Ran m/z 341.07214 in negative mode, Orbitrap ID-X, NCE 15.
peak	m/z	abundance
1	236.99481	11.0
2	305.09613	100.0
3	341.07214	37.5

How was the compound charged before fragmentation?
[M+Cl]-
Neutral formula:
C15H18N2O3S
Neutral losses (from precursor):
ClH (hydrogen chloride) to 305.09613
Q: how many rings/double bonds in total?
8
Structure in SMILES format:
CS(=O)(=O)C1CCCN(C(=O)c2ccc3cc[nH]c3c2)C1
